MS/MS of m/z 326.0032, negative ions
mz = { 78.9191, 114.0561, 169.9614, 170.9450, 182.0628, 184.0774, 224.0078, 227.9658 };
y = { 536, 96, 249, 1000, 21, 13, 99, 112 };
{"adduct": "[M-H]-", "formula": "C13H14BrNO4", "smiles": "O=C(O)C1CCN(C(=O)COc2cccc(Br)c2)C1", "instrument": "Bruker timsTOF Pro 2", "collision_energy": "40 eV", "ccs": "179.3"}
